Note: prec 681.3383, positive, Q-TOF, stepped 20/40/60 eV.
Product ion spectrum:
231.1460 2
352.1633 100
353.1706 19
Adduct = [2M+Na]+
Formula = C18H23N3O3
